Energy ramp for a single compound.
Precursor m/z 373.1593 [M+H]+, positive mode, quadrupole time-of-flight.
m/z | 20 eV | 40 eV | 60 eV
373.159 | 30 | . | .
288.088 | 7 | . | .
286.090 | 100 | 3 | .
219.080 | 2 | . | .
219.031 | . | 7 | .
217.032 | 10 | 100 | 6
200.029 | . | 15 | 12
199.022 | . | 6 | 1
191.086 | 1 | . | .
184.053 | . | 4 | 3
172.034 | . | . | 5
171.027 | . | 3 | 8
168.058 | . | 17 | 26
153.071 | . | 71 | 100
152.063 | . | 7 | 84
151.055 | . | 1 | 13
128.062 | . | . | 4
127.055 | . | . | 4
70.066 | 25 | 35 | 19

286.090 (C16H16NO2S+) dominates at low energy and 153.071 (C12H9+) at high energy.
FRAGMENTS: 286.090 C16H16NO2S+, 217.032 C12H9O2S+, 200.029 C12H8OS+, 153.071 C12H9+, 152.063 C12H8+, 151.055 C12H7+, 70.066 C4H8N+
FORMULA: C20H24N2O3S
SMILES: CCCNC(=O)C1CCCN1S(=O)(=O)c1ccccc1-c1ccccc1
